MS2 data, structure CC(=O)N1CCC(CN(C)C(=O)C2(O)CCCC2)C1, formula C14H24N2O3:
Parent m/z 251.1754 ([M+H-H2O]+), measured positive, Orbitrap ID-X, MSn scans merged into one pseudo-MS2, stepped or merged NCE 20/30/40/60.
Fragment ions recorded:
tall (> 30 %): [67.054 [C5H7+], 95.049 [C6H7O+], 157.134 [C8H17N2O+], 251.175 [C14H23N2O2+]]
medium (5–30 %): [41.039 [C3H5+], 44.050 [C2H6N+], 55.054 [C4H7+], 56.049 [C3H6N+], 65.039 [C5H5+], 84.081 [C5H10N+], 115.123 [C6H15N2+], 209.165 [C12H21N2O+]]
short (≤ 5 %): [42.034 [C2H4N+]]
